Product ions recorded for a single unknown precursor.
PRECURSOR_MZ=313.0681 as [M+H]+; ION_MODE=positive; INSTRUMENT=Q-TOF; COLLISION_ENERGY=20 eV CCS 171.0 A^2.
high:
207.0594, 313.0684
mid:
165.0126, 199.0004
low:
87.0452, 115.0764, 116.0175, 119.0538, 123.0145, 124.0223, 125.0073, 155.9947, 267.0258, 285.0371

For [M+H]+ the neutral molecule weighs 313.0681 - 1.0073 = 312.0608.
Of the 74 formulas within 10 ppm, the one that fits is C13H16N2O3S2 (+1.9 ppm, RDBE 7).
With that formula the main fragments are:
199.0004 C7H7N2OS2+, loss of C6H10O2
165.0126 C7H5N2OS+, loss of C6H12O2S
Each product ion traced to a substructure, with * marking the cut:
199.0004 *Sc1nnc(-c2sccc2C)o1
165.0126 *c1nnc(-c2sccc2C)o1
Note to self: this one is CCOC(=O)C(CC)Sc1nnc(-c2sccc2C)o1, C13H16N2O3S2.
